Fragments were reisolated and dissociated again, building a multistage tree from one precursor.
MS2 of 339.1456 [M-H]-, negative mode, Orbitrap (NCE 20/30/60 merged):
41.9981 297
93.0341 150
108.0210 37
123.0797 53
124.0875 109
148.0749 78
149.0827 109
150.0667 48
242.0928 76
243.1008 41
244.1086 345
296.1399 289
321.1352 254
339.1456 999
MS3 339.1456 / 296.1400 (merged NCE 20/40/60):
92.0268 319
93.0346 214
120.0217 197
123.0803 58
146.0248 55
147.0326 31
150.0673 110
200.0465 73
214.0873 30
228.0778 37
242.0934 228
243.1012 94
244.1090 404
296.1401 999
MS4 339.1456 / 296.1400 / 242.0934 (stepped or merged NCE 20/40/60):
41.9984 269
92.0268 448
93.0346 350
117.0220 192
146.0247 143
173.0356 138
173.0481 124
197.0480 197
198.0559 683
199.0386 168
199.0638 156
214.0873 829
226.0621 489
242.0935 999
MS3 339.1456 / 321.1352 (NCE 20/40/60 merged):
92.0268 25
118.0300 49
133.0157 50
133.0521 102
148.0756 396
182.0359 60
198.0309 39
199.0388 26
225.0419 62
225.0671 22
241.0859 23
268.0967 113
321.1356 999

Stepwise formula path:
C18H19N4O3-, minus CHNO gives C17H18N3O2-, minus C4H6 gives C13H12N3O2-
C18H19N4O3-, minus H2O gives C18H17N4O2-
- Which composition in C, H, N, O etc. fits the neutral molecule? C18H20N4O3
- Inferred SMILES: C#CCCOc1ccc(C(=O)Nc2c(C(N)=O)n[nH]c2C(C)C)cc1
